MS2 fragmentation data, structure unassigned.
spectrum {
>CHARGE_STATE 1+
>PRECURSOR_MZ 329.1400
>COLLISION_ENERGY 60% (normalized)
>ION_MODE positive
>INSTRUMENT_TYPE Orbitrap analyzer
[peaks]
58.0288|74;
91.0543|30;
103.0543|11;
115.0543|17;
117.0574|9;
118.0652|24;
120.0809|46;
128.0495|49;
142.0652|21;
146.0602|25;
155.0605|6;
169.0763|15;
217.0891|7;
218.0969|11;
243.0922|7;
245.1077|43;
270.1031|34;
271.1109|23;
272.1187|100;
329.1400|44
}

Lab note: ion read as [M+H]+, so M = 329.1400 - 1.0073 = 328.1327 Da.
28 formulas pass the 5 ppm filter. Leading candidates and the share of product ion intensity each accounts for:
C20H16N4O +1.0 ppm, 100%
C12H17F5N4O +1.4 ppm, 68%
C10H14F2N10O +2.2 ppm, 95%
C12H20N6O3S +2.9 ppm, 96%
C15H16F4N4 +4.9 ppm, 73%
C20H16N4O accounts for the largest share of fragment intensity and is selected (+1.0 ppm, RDBE 15).
Fragment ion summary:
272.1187 C18H14N3+, loss of C2H3NO
270.1031 C18H12N3+, loss of C2H5NO
118.0652 C8H8N+, loss of C12H9N3O
117.0574 C8H7N+, loss of C12H10N3O
58.0288 C2H4NO+, loss of C18H13N3
Product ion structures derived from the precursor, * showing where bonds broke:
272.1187 *c1ccc(-c2cnc3cnc(-c4ccccc4)cn23)cc1
270.1031 *c1ccc(-c2cnc3cnc(-c4ccccc4)cn23)cc1
58.0288 *C(=O)NC
The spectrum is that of AZ32, C20H16N4O, SMILES CNC(=O)c1ccc(-c2cnc3cnc(-c4ccccc4)cn23)cc1.
